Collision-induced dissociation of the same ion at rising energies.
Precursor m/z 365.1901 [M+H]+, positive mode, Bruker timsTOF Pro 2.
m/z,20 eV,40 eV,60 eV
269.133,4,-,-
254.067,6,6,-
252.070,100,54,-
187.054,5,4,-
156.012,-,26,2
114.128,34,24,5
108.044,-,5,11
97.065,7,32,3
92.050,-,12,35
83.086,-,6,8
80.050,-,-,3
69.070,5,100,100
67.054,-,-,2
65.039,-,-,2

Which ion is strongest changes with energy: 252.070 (C12H14NO3S+) at the low end, 69.070 (C5H9+) at the high end.
FRAGMENTS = 252.070 C12H14NO3S+, 156.012 C6H6NO2S+, 114.128 C7H16N+, 97.065 C6H9O+, 92.050 C6H6N+, 69.070 C5H9+
FORMULA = C19H28N2O3S
SMILES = CN(C1CCCCC1)S(=O)(=O)c1ccccc1NC(=O)C1CCCC1
